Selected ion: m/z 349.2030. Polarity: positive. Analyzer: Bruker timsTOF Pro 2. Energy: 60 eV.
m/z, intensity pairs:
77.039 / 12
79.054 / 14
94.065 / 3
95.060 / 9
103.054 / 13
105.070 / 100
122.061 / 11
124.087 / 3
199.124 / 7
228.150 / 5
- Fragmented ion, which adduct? [M+H]+
- what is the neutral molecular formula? C21H24N4O
- Assigned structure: Cc1cc(C)c(C(=O)N2CCc3c(ncn3CCc3ccccc3)C2)[nH]1
- Known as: 3,5-dimethyl-2-[1-(2-phenylethyl)-1H,4H,5H,6H,7H-imidazo[4,5-c]pyridine-5-carbonyl]-1H-pyrrole
